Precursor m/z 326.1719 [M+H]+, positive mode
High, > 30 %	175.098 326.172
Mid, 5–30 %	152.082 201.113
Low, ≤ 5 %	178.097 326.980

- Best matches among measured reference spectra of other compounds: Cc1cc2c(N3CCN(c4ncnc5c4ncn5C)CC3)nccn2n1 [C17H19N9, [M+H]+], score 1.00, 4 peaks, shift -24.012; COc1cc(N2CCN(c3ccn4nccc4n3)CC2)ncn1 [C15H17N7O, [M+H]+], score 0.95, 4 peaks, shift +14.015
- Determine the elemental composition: C16H19N7O
- Assign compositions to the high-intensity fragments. 201.113 C11H13N4+; 175.098 C9H11N4+; 152.082 C7H10N3O+
- Canonical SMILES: COc1ccnc(N2CCN(c3nccn4nc(C)cc34)CC2)n1
- Name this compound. 4-methoxy-2-(4-{2-methylpyrazolo[1,5-a]pyrazin-4-yl}piperazin-1-yl)pyrimidine
- MS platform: Orbitrap ID-X
- Which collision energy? 20% (normalized)
